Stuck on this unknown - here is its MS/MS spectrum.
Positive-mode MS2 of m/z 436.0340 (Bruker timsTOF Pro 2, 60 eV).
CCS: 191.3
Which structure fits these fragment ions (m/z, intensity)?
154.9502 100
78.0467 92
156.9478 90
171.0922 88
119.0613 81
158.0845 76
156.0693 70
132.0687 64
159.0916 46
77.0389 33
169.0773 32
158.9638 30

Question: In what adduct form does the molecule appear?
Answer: [M+H]+
Question: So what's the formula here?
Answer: C18H18BrN3O3S
Question: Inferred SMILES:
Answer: O=S(=O)(c1cc(Br)ccc1OC)N1CCCC1c1nc2ccccc2[nH]1
